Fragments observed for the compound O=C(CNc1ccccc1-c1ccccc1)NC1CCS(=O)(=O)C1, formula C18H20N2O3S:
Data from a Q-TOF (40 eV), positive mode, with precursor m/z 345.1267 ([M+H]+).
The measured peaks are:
[
    165.0706   23 C13H9+
    167.0736   6
    169.0892   3
    180.0815   12 C13H10N+
    181.0888   7
    182.0972   100 C13H12N+
]
